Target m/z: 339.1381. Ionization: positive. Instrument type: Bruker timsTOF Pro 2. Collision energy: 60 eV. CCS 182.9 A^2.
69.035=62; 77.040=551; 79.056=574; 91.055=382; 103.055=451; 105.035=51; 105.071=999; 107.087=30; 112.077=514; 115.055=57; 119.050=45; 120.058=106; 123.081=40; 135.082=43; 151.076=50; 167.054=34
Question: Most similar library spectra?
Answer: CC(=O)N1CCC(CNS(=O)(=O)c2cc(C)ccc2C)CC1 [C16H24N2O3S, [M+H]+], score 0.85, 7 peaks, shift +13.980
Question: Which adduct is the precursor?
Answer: [M+H]+
Question: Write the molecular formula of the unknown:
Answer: C16H22N2O4S
Question: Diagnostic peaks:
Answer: 77.040 = phenyl
Question: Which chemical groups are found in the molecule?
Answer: amide; methoxy; sulfonamide; benzene ring
Question: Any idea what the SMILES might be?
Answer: COc1c(C)cc(S(=O)(=O)N2CCN(C(=O)C3CC3)C2)cc1C
Question: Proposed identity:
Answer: 1-cyclopropanecarbonyl-3-(4-methoxy-3,5-dimethylbenzenesulfonyl)imidazolidine
